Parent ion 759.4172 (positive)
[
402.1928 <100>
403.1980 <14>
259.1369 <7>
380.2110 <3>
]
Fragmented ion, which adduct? [2M+H]+. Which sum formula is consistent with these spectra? C18H29N5O2S. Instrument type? Bruker timsTOF Pro 2. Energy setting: 60 eV. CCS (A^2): 271.5.
